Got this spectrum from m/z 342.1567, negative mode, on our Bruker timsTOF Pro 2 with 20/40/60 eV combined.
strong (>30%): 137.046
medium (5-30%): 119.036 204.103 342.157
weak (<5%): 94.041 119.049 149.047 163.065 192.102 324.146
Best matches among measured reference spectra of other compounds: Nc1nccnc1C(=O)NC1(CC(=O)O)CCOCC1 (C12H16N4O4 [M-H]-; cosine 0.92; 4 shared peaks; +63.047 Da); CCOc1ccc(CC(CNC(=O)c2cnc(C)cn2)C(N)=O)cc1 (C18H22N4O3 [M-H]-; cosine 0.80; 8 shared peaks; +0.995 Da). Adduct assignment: [M-H]-. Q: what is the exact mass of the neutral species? 343.1644. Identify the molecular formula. C17H21N5O3. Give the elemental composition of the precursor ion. C17H20N5O3-. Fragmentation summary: 204.103 C12H14NO2-; 192.102 C11H14NO2-; 137.046 C5H5N4O-; 119.049 C8H7O-; 119.036 C5H3N4-. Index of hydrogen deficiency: 10. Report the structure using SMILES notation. Nc1nccnc1C(=O)NCC(Cc1ccc(OCC)cc1)C(N)=O. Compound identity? 3-[(3-aminopyrazin-2-yl)formamido]-2-[(4-ethoxyphenyl)methyl]propanamide.
